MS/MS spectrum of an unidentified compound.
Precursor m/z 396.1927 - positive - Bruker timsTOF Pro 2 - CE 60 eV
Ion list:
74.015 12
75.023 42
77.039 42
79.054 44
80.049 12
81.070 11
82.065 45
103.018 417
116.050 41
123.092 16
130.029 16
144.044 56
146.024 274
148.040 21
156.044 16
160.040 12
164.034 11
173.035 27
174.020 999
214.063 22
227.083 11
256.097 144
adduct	[M+H]+
neutral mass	395.1845
precursor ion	C22H26N3O4+
fragments	256.097 C15H14NO3+; 174.020 C9H4NO3+; 146.024 C8H4NO2+; 144.044 C9H6NO+; 103.018 C7H3O+
diagnostic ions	77.039 = phenyl
formula	C22H25N3O4
rdbe	12
groups	amide; lactam; imide; benzene ring; pyrrolidine
smiles	O=C1CC2CCC(CN1)N2C(=O)c1ccc2c(c1)C(=O)N(C1CCCCC1)C2=O
